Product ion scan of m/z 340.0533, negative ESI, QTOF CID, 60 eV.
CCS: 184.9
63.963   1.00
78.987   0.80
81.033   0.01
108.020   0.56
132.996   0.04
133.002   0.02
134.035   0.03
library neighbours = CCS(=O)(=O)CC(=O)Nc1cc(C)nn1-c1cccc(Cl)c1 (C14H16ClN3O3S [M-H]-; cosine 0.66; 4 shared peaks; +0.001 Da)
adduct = [M-H]-
formula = C14H16ClN3O3S
fragments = 108.020 C4H2N3O-, 78.987 CH3O2S-, 63.963 O2S-
smiles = CS(=O)(=O)CCC(=O)Nc1cnn(Cc2ccc(Cl)cc2)c1
